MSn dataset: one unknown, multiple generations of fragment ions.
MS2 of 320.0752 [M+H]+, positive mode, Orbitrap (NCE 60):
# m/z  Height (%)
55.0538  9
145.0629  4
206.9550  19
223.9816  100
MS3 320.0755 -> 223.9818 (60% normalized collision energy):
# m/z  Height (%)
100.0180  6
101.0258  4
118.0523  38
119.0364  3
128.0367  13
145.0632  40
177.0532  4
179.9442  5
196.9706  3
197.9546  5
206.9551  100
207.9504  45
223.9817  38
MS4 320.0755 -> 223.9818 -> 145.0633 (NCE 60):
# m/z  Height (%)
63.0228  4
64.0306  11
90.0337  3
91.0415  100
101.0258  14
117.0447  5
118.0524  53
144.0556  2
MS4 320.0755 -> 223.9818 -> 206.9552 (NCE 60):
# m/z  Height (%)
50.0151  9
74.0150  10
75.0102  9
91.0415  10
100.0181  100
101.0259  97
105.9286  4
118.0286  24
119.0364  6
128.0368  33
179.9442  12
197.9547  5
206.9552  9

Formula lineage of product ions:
C15H19BrN3+ -(C7H12)-> C8H7BrN3+ -(Br)-> C8H7N3+
C15H19BrN3+ -(C7H12)-> C8H7BrN3+ -(H3N)-> C8H4BrN2+
Formula:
C15H18BrN3
SMILES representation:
Brc1ccc2ncnc(NC3CCCCCC3)c2c1
